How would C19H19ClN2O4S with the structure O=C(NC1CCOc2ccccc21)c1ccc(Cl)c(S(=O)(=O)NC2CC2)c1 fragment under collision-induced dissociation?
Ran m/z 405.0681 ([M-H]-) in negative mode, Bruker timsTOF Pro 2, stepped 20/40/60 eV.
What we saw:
<pre>
Peak: 93.0342 / 14 C6H5O-
Peak: 120.0456 / 20 C7H6NO-
Peak: 276.0910 / 44
Peak: 286.0638 / 13 C16H13ClNO2-
Peak: 314.0967 / 41
Peak: 341.0606 / 19 C17H13N2O4S-
Peak: 369.0926 / 100 C19H17N2O4S-
Peak: 405.0696 / 78 C19H18ClN2O4S-
</pre>
CCS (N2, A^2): 196.8
